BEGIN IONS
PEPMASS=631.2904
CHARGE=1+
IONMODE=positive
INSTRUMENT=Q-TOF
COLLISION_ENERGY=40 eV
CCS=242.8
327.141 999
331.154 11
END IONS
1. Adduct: [2M+Na]+
2. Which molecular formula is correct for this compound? C13H19F3N4O
